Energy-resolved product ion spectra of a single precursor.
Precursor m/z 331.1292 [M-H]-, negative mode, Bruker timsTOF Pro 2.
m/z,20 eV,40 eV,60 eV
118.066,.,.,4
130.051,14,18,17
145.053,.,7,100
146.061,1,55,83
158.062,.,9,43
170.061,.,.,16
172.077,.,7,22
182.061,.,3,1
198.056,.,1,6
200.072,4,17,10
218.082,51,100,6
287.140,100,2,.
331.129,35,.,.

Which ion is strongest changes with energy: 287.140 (C16H19N2O3-) at the low end, 145.053 (C9H7NO-) at the high end.
formula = C17H20N2O5
smiles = O=C1Cc2cc(CCCC(=O)N3CCOCC3C(=O)O)ccc2N1
name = 4-[4-(2-oxo-2,3-dihydro-1H-indol-5-yl)butanoyl]morpholine-3-carboxylic acid
